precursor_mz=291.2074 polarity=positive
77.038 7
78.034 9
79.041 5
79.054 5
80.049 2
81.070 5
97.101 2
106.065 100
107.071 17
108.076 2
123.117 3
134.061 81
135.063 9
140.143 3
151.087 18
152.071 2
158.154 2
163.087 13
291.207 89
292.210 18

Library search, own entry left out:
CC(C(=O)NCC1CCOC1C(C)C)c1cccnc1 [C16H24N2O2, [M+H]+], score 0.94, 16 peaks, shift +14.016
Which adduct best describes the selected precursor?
[M+H]+
Neutral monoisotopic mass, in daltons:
290.1994
Determine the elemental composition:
C17H26N2O2
SMILES:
CC(C(=O)NCC1CCOC1C(C)(C)C)c1cccnc1
MS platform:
Bruker timsTOF Pro 2
Which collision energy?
stepped 20/40/60 eV
Collision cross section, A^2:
172.9
